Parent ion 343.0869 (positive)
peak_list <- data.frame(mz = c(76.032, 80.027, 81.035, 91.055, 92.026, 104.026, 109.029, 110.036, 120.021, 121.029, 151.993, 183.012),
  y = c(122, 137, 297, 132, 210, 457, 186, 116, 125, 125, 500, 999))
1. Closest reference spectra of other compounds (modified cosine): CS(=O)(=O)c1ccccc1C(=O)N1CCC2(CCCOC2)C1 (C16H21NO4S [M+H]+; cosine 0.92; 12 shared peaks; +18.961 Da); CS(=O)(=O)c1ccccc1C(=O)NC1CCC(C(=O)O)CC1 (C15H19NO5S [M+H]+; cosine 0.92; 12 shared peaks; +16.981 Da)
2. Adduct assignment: [M+H]+
3. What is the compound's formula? C16H14N4O3S
4. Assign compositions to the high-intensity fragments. 183.012 C8H7O3S+, 76.032 C6H4+
5. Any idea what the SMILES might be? CS(=O)(=O)c1ccccc1C(=O)Nc1cccc(-c2nnc[nH]2)c1
6. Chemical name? 2-methanesulfonyl-N-[3-(4H-1,2,4-triazol-3-yl)phenyl]benzamide
7. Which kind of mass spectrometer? Bruker timsTOF Pro 2
8. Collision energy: 60 eV
9. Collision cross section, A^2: 171.8
